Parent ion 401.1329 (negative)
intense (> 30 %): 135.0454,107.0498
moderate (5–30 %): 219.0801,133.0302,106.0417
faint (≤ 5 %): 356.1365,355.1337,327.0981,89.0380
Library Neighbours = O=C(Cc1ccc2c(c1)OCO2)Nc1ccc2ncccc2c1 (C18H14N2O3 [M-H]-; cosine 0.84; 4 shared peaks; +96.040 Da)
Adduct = [M+HCOO]-
Neutral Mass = 356.1372
Formula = C19H20N2O5
Fragments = 327.0981 C17H15N2O5-; 135.0454 C8H7O2-; 133.0302 C8H5O2-; 107.0498 C7H7O-; 106.0417 C7H6O-; 89.0380 C7H5-
Name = 2-(1,3-dioxaindan-5-yl)-N-[1-(furan-3-carbonyl)piperidin-4-yl]acetamide
Smiles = O=C(Cc1ccc2c(c1)OCO2)NC1CCN(C(=O)c2ccoc2)CC1
Instrument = Bruker timsTOF Pro 2
Collision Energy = 40 eV
Ccs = 210.5
